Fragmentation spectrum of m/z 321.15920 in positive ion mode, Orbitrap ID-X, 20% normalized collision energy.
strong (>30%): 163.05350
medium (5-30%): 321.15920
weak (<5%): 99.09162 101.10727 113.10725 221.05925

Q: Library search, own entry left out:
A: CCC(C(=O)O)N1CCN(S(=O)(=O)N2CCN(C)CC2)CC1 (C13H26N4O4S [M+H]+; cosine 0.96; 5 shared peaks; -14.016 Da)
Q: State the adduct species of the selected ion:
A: [M+H]+
Q: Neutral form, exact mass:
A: 320.1518
Q: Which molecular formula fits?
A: C12H24N4O4S
Q: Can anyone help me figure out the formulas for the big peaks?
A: 221.05925 C7H13N2O4S+, 163.05350 C5H11N2O2S+, 113.10725 C6H13N2+, 101.10727 C5H13N2+, 99.09162 C5H11N2+
Q: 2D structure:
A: CC(C(=O)O)N1CCN(S(=O)(=O)N2CCN(C)CC2)CC1
